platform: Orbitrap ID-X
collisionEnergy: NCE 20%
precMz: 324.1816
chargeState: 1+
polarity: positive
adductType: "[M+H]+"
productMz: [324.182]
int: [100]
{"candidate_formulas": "C18H21N5O (-0.9 ppm), C17H25NO5 (+3.3 ppm), C15H27F2NO2S (+3.9 ppm); 11 CHNOPSFCl formulas within 5 ppm", "formula": "C18H21N5O"}
